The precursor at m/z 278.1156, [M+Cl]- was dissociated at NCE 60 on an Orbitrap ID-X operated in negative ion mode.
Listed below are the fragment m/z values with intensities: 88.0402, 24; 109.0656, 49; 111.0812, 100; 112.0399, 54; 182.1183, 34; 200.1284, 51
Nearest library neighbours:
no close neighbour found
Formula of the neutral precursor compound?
C12H21NO4
What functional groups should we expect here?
carboxylic acid, amide, ketone
SMILES:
CC(=O)NC(C)C(=O)CCCCC(C)C(=O)O
